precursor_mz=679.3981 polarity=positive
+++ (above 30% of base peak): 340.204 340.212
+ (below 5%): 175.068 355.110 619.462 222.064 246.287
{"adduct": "[2M+H]+", "neutral_mass": "339.1947", "formula": "C20H25N3O2", "smiles": "CC(NC(=O)NC1CCCCC1O)c1ccc(-c2ccncc2)cc1", "instrument": "Bruker timsTOF Pro 2", "collision_energy": "40 eV", "ccs": "274.8"}
